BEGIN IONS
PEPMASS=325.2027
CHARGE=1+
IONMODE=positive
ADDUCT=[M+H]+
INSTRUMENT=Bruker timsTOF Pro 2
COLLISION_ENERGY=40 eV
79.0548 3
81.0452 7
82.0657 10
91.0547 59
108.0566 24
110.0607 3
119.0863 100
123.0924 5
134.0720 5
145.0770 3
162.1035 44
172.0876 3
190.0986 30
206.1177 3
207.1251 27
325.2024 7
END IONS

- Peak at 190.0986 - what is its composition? C10H12N3O+
- Chemical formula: C19H24N4O
- Calc. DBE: 10
- Report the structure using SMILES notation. CC(C)(NC(=O)C1CCN(c2cnccn2)CC1)c1ccccc1
- Name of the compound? N-(2-phenylpropan-2-yl)-1-(pyrazin-2-yl)piperidine-4-carboxamide
